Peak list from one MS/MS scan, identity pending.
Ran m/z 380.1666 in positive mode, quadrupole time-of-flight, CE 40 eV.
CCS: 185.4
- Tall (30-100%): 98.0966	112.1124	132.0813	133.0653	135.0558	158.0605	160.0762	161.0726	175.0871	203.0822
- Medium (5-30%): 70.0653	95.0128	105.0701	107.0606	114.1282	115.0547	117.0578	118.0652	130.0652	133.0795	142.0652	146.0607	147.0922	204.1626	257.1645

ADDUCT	[M+H]+
NEUTRAL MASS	379.1566
PRECURSOR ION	C18H26N3O4S+
FRAGMENTS	203.0822 C11H11N2O2+; 160.0762 C10H10NO+; 133.0653 C9H9O+; 132.0813 C9H10N+; 112.1124 C7H14N+
FORMULA	C18H25N3O4S
GROUPS	imide; aniline nitrogen; sulfonamide; benzene ring; piperidine
SMILES	CC1CC(C)CN(S(=O)(=O)Nc2ccc(C3CC(=O)NC(=O)C3)cc2)C1
